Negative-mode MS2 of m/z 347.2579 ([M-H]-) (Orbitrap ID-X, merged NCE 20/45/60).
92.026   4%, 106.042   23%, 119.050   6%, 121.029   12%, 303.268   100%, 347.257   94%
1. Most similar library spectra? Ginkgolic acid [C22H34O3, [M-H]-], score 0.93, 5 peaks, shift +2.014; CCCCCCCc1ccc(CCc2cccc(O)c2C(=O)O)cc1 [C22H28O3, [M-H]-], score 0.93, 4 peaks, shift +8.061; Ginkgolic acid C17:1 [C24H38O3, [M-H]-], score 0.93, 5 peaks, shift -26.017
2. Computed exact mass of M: 348.2664
3. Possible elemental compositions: C15H33FN6O2 (+0.8 ppm), C20H38F2S (-3.0 ppm), C22H36O3 (-3.6 ppm); 7 CHNOPSFCl formulas within 5 ppm
4. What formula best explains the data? C22H36O3
5. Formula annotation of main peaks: 303.268 C21H35O-, 121.029 C7H5O2-, 106.042 C7H6O-
6. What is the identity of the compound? Anacardic acid
7. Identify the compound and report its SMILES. C(CCCCCCCCCCCCCC)c1cccc(O)c1C(=O)O
8. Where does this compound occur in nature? Anacardium occidentale, Ginkgo biloba, Rhus chinensis, Amphipterygium adstringens, among others
